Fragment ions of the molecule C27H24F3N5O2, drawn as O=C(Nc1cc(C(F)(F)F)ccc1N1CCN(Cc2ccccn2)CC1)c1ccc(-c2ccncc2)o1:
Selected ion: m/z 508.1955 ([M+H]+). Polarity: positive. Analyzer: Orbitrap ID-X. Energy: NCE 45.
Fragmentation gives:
m/z 93.057 6; 94.065 3 C6H8N+; 106.065 3 C7H8N+; 110.060 14; 118.065 5 C8H8N+; 133.076 4 C8H9N2+; 134.084 10; 135.092 67 C8H11N2+; 146.060 3 C9H8NO+; 158.060 2; 161.107 5 C10H13N2+; 172.040 100 C10H6NO2+; 174.055 3 C10H8NO2+; 229.059 2 C10H8F3N2O+; 243.099 3; 363.143 2 C18H18F3N4O+
